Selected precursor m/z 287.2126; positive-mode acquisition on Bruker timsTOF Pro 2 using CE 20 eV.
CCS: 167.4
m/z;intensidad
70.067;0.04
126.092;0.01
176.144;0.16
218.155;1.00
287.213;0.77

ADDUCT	[M+H]+
CANDIDATE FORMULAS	C18H26N2O (+2.8 ppm), C16H31O2P (-2.9 ppm), C17H31ClO (-3.6 ppm), C15H30N2OS (-8.9 ppm); 8 CHNOPSFCl formulas within 10 ppm
FORMULA	C18H26N2O
DIAGNOSTIC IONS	70.067 = pyrrolinium (proline/pyrrolidine immonium)
SMILES	O=C(CC1CCCN1)N1CCCCC1Cc1ccccc1
NAME	1-(2-benzylpiperidin-1-yl)-2-(pyrrolidin-2-yl)ethan-1-one
